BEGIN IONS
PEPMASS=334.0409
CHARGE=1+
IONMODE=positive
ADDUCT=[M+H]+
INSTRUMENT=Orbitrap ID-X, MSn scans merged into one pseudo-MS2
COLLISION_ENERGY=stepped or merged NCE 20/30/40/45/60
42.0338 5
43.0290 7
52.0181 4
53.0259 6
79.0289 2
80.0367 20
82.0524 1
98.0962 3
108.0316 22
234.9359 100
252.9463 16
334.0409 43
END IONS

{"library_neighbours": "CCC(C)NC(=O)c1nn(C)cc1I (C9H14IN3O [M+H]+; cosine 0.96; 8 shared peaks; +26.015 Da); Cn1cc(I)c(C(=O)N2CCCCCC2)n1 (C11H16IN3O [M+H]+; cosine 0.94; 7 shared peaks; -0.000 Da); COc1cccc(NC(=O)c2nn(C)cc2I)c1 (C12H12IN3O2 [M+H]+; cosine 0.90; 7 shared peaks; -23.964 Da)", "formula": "C11H16IN3O", "fragments": "234.9359 C5H4IN2O+; 108.0316 C5H4N2O+; 80.0367 C4H4N2+; 53.0259 C3H3N+; 42.0338 C2H4N+", "groups": "amide; piperidine; pyrazole", "smiles": "CC1CCCN(C(=O)c2nn(C)cc2I)C1"}
